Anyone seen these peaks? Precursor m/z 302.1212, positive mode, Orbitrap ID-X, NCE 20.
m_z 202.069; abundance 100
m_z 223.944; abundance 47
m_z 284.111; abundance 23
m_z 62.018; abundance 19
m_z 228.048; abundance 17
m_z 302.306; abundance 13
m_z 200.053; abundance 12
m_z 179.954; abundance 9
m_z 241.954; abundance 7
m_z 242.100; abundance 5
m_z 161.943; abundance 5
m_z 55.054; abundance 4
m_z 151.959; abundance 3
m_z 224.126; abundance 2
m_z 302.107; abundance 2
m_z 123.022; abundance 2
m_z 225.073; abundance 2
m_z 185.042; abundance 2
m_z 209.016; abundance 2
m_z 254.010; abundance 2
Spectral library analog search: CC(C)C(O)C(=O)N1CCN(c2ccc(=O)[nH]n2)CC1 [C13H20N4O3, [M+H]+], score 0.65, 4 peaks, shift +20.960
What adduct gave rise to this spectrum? [M+H]+
Q: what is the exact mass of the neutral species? 301.1136
Which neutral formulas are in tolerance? C17H19NO2S (+0.9 ppm), C12H22F3NS2 (-2.2 ppm), C12H14F3N5O (-3.7 ppm); 16 CHNOPSFCl formulas within 5 ppm
Molecular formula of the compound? C17H19NO2S
